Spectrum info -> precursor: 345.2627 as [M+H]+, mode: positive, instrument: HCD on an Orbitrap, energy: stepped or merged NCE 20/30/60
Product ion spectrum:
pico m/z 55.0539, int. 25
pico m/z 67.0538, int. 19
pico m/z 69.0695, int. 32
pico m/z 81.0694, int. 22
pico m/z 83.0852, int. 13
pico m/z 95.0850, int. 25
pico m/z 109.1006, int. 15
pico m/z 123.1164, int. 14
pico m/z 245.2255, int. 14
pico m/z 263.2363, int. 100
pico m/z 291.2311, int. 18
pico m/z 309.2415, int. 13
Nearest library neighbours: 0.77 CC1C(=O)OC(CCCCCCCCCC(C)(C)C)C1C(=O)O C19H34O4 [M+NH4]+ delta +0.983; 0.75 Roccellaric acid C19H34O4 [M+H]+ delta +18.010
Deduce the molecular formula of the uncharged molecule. C19H36O5
Compound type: Fatty Acyls / Fatty acids and conjugates
Groups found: carboxylic acid, alcohol
In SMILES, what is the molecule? CC(C)(CCCCCC(O)CCCCCC(C)(C)C(=O)O)C(=O)O
Any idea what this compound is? bempedoic acid
